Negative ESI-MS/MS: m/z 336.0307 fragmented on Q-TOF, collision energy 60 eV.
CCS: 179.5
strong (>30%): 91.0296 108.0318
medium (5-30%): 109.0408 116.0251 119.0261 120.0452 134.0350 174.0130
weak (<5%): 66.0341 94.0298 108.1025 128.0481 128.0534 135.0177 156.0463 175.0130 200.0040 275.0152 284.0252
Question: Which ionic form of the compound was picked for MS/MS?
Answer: [M-H]-
Question: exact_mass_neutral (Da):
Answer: 337.0385
Question: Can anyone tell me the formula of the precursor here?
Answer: C15H12Cl2N3O2-
Question: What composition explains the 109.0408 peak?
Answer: C5H5N2O-
Question: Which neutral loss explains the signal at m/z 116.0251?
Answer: C9H10Cl2O2
Question: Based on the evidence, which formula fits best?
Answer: C15H13Cl2N3O2
Question: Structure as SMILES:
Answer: NC(=O)c1c[nH]c(C(=O)N2CCc3cc(Cl)cc(Cl)c3C2)c1
